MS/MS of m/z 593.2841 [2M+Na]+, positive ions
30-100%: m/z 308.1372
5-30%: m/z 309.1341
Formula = C16H19N3O2
Precursor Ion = C32H38N6NaO4+
Instrument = Bruker timsTOF Pro 2
Collision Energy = 40 eV
Ccs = 254.3
